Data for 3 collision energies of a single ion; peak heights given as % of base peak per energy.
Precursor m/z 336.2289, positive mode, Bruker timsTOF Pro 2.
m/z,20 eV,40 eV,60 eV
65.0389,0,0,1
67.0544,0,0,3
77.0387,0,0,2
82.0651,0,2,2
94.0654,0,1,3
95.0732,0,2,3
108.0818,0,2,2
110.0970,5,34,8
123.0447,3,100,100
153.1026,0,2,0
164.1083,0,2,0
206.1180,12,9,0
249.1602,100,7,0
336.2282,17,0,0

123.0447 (C7H7O2+) becomes the base peak at high energy, while 249.1602 (C14H21N2O2+) holds that role at low energy.
Adduct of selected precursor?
[M+H]+
Identify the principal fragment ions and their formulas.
249.1602 C14H21N2O2+; 206.1180 C12H16NO2+; 123.0447 C7H7O2+; 110.0970 C7H12N+
Anyone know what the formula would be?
C18H29N3O3
Propose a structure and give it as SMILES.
C1(CNC(=O)c2oc(C)cc2C)(N2CCOCC2)CCN(C)CC1
